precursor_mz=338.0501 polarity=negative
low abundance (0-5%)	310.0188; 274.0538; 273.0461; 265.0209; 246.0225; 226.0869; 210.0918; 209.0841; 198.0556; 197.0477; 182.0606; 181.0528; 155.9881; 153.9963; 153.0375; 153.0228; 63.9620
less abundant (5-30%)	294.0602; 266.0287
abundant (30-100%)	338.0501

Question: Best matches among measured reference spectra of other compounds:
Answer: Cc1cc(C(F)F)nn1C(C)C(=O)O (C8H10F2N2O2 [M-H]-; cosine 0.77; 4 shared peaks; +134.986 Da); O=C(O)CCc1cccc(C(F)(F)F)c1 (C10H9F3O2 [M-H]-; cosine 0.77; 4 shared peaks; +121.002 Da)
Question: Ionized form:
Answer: [M-H]-
Question: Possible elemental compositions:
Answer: C15H14FNO5S (-0.9 ppm), C19H9N5S (-1.4 ppm), C16H15F2NOS2 (+3.1 ppm), C12H15F2NO6S (-4.2 ppm); 49 CHNOPSFCl formulas within 5 ppm
Question: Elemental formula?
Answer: C15H14FNO5S
Question: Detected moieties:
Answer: carboxylic acid, aniline nitrogen, sulfonamide, benzene ring, aryl fluoride
Question: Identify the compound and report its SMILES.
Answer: CCOc1cccc(S(=O)(=O)Nc2ccc(C(=O)O)cc2F)c1
Question: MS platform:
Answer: Orbitrap ID-X
Question: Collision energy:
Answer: 20% (normalized)
